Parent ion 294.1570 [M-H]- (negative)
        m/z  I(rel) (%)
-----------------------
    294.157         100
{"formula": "C13H21N5O3", "instrument": "Orbitrap ID-X", "collision_energy": "20% (normalized)"}
